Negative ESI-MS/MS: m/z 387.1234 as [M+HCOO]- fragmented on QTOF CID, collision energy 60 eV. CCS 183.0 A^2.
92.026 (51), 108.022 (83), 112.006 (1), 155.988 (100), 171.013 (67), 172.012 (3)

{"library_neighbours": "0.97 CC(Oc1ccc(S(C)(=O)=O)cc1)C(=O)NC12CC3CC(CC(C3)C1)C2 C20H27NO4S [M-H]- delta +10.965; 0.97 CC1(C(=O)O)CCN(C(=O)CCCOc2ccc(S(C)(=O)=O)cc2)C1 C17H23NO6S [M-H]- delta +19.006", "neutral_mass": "342.1249", "formula": "C15H22N2O5S", "fragments": "171.013 C7H7O3S-, 155.988 C6H4O3S-, 92.026 C6H4O-", "smiles": "CS(=O)(=O)c1ccc(OCCNC(=O)N2CCCC(O)C2)cc1"}
